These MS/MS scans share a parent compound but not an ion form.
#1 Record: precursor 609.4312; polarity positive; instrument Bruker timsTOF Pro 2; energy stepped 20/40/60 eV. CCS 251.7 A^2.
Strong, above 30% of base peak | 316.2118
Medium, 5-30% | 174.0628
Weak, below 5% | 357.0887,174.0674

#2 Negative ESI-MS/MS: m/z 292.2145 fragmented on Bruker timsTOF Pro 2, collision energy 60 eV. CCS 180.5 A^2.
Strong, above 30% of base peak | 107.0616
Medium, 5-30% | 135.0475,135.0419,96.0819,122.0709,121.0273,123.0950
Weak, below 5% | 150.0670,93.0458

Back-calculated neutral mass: 293.2210 from 609.4312 as [2M+Na]+, 293.2218 from 292.2145 as [M-H]-.
Which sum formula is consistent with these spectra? C15H27N5O. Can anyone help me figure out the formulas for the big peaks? from the [2M+Na]+ precursor, 316.2118 C15H27N5NaO+, 174.0628 C7H9N3NaO+. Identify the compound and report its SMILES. O=C(Nc1cc(CC)nn1C)N1CC(C)(C)NC(C)(C)C1.
